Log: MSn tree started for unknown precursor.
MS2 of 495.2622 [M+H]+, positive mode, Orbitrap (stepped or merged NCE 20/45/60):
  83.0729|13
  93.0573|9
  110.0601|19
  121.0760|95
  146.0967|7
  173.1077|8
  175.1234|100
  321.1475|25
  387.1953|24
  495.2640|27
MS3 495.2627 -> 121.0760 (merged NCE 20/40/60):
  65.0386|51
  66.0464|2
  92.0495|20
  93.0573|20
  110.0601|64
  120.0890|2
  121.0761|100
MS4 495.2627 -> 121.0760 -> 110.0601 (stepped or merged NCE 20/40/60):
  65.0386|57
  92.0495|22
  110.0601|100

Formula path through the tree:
C28H31N8O+ -(C21H22N6O)-> C7H9N2+
Formula	C28H30N8O
Smiles	c1cncc(CN2CCC(n3ncc4c(N5CCOCC5)nc(-c5ccc6[nH]ccc6c5)nc43)CC2)c1
